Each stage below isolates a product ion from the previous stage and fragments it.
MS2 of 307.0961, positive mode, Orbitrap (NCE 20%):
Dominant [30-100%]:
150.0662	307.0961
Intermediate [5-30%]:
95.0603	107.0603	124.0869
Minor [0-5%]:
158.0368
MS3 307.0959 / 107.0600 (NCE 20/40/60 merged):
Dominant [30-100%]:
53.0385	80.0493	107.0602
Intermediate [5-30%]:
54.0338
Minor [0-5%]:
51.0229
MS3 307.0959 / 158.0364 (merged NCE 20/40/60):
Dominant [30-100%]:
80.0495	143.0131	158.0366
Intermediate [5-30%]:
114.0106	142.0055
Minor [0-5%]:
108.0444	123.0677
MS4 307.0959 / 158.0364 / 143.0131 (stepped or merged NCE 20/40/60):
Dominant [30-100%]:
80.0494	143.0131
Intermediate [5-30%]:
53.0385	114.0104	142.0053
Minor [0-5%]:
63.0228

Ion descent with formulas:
C14H16ClN4O2+, minus C8H9ClN2O2 gives C6H7N2+
C14H16ClN4O2+, minus C7H7N3O gives C7H9ClNO+, minus CH3 gives C6H6ClNO+
Adduct	[M+H]+
Formula	C14H15ClN4O2
Name	N-(5-CHLORO-2-METHOXYPHENYL)-1H,4H,5H,6H,7H-IMIDAZO[4,5-C]PYRIDINE-5-CARBOXAMIDE
Smiles	COc1ccc(Cl)cc1NC(=O)N1CCc2nc[nH]c2C1
